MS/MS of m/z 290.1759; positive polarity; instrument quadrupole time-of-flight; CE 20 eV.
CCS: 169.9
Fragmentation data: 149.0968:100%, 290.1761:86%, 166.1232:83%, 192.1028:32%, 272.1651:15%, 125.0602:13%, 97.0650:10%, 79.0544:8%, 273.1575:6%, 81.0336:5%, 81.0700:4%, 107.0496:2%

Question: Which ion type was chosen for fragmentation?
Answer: [M+H]+
Question: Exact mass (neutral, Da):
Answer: 289.1678
Question: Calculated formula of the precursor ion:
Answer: C17H24NO3+
Question: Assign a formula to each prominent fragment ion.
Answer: 192.1028 C11H14NO2+, 166.1232 C10H16NO+, 149.0968 C10H13O+
Question: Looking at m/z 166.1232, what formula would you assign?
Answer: C10H16NO+
Question: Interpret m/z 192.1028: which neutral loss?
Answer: C6H10O
Question: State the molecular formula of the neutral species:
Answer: C17H23NO3
Question: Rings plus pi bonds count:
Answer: 7
Question: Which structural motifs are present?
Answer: amide; methoxy; benzene ring
Question: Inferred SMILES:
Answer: COc1cc(CCNC(=O)C2CC3CCC2O3)ccc1C
Question: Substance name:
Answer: N-[2-(3-methoxy-4-methylphenyl)ethyl]-7-oxabicyclo[2.2.1]heptane-2-carboxamide
